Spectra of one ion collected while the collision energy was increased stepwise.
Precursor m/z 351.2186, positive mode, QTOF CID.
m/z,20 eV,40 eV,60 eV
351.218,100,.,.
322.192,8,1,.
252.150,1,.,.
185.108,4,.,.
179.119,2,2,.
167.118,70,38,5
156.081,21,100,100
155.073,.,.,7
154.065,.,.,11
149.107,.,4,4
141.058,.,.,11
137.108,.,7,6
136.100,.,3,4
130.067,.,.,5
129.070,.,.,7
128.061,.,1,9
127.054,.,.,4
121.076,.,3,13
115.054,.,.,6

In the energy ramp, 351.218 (C21H27N4O+) starts as the base peak and 156.081 (C11H10N+) ends as it.
{"adduct": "[M+H]+", "fragments": "167.118 C9H15N2O+, 156.081 C11H10N+, 154.065 C11H8N+, 141.058 C10H7N+, 121.076 C7H9N2+", "formula": "C21H26N4O", "smiles": "CCn1ccnc1C1OCCC1CNCc1ccc2nc(C)ccc2c1"}
